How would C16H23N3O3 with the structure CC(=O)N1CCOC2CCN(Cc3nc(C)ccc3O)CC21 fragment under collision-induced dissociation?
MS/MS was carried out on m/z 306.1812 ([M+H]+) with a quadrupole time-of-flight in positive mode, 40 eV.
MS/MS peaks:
[(122.0607, 100) (185.1292, 42) (94.0655, 21) (143.1188, 17) (86.0602, 14) (82.0653, 13) (114.0918, 6) (84.0809, 4) (126.0914, 4) (100.0758, 3) (156.1033, 3) (197.1293, 3)]
Collision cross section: 170.5
